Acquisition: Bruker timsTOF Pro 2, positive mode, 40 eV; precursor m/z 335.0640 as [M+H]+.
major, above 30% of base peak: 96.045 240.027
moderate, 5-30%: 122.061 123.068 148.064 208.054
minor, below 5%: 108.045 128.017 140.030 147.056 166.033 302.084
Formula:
C14H14N4O2S2
Interpreted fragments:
240.027 C9H10N3OS2+, 122.061 C7H8NO+, 96.045 C5H6NO+
Loss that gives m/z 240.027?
C5H5NO
Report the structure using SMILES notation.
COc1ccc(Nc2nnc(SCc3ncc(C)o3)s2)cc1
